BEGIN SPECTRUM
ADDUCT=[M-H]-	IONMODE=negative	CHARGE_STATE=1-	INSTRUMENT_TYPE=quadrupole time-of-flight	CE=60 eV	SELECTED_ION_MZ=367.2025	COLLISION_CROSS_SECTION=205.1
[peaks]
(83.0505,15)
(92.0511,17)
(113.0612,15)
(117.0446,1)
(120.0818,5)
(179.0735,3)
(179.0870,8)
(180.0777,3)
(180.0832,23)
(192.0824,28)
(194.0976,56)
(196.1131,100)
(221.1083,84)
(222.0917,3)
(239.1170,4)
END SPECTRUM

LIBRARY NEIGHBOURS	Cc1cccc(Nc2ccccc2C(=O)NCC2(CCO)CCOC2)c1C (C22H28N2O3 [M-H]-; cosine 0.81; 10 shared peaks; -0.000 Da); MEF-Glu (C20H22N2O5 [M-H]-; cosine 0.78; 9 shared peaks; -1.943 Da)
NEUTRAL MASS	368.2100
CANDIDATE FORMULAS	C22H28N2O3 (-0.6 ppm), C15H25FN8O2 (+3.6 ppm), C11H28N8O6 (-9.2 ppm); 47 CHNOPSFCl formulas within 10 ppm
FORMULA	C22H28N2O3
SMILES	Cc1cccc(Nc2ccccc2C(=O)NCC2(CO)CCOCC2)c1C
